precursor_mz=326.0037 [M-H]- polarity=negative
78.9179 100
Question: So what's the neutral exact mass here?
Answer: 327.0106
Question: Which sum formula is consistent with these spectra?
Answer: C13H14BrNO4
Question: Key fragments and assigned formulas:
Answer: 78.9179 Br-
Question: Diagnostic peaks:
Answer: 78.9179 = bromide
Question: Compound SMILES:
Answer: COc1ccc(CNC(=O)C2(C(=O)O)CC2)cc1Br
Question: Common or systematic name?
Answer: 1-{[(3-bromo-4-methoxyphenyl)methyl]carbamoyl}cyclopropane-1-carboxylic acid
Question: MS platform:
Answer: Bruker timsTOF Pro 2
Question: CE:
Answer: 40 eV
Question: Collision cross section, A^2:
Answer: 185.1
